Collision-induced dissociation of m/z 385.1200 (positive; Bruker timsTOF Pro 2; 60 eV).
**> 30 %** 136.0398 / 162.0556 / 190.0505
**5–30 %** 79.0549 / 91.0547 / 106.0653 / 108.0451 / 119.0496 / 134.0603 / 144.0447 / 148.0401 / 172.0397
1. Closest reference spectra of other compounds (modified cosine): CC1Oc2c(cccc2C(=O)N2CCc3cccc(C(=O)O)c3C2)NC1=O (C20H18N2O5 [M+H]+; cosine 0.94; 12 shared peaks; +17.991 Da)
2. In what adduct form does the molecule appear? [M+H]+
3. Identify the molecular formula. C20H17FN2O5
4. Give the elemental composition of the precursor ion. C20H18FN2O5+
5. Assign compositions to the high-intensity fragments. 172.0397 C10H6NO2+; 144.0447 C9H6NO+; 136.0398 C7H6NO2+; 134.0603 C8H8NO+; 119.0496 C8H7O+; 106.0653 C7H8N+; 91.0547 C7H7+
6. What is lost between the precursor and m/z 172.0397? C10H12FNO3
7. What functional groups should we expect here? carboxylic acid, amide, lactam, benzene ring, aryl fluoride
8. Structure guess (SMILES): CC1Oc2c(cccc2C(=O)N2CCc3c(F)ccc(C(=O)O)c3C2)NC1=O
